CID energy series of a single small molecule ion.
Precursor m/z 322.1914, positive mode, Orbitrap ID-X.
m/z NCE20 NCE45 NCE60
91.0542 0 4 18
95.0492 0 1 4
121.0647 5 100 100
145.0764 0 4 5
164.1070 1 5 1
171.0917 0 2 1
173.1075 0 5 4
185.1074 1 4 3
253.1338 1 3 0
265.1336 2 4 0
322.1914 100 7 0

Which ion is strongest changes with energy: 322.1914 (C20H24N3O+) at the low end, 121.0647 (C8H9O+) at the high end.
Adduct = [M+H]+
Formula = C20H23N3O
Smiles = COc1ccc(CN2CCCC(c3nc4ccccc4[nH]3)C2)cc1
